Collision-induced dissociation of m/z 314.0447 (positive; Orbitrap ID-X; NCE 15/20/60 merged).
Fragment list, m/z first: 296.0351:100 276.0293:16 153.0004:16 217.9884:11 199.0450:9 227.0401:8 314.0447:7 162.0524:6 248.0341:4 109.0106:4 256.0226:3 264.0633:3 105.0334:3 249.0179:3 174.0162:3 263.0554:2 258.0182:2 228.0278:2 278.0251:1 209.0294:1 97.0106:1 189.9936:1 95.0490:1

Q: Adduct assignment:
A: [M+H]+
Q: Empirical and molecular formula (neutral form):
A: C14H10F3NO2S
Q: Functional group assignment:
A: carboxylic acid; aniline nitrogen; benzene ring; trifluoromethyl
Q: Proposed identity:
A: 2-{[2-amino-4-(trifluoromethyl)phenyl]sulfanyl}benzoic acid
Q: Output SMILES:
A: Nc1cc(C(F)(F)F)ccc1Sc1ccccc1C(=O)O
